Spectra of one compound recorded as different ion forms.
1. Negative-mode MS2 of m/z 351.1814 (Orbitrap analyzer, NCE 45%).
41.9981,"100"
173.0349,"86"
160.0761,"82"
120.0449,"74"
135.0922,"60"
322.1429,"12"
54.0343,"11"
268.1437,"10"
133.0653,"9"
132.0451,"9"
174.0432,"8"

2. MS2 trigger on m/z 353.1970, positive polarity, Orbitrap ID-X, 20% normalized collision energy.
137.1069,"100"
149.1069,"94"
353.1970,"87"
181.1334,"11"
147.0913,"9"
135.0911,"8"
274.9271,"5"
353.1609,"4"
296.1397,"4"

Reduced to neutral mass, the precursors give 352.1887 from 351.1814 as [M-H]-, 352.1897 from 353.1970 as [M+H]+.
1. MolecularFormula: C20H24N4O2
2. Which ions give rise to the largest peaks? from the [M+H]+ precursor, 296.1397 C17H18N3O2+; 149.1069 C9H13N2+; 147.0913 C9H11N2+; 137.1069 C8H13N2+; 135.0911 C8H11N2+
3. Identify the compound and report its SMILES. Cn1nc2c(c1CNC(=O)c1cccc(C(=O)NC3CC3)c1)CCCC2
